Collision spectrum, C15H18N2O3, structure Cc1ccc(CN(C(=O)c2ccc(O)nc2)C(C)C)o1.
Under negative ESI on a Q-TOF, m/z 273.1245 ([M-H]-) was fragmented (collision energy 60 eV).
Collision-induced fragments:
(177.066, 0.02),(163.051, 0.04),(135.019, 0.09),(121.017, 0.08),(120.045, 0.04),(119.024, 0.10),(106.018, 0.02),(94.030, 0.98),(93.023, 1.00),(91.030, 0.15)
Collision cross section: 173.4
